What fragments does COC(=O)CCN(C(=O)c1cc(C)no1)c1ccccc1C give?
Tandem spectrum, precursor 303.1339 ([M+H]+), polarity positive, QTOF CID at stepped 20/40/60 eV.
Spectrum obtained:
m/z,Int.
303.135,2
271.109,41
229.098,100
217.098,63
173.108,3
134.060,3
120.081,7
118.065,3
110.024,66
106.065,2
91.054,8
87.044,4
82.029,49
CCS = 165.8
